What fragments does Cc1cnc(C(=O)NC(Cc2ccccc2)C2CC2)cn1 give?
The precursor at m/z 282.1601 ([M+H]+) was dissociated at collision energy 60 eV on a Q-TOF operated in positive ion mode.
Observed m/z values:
m/z 138.0674 5; 130.0772 7; 129.0705 11; 128.0618 10; 117.0704 13; 115.0550 31; 105.0699 14; 103.0545 7; 95.0605 22; 94.0523 15; 93.0449 27; 91.0546 100; 77.0387 5; 70.0657 3; 68.0499 4; 66.0339 9; 65.0395 5.
Collision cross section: 165.7
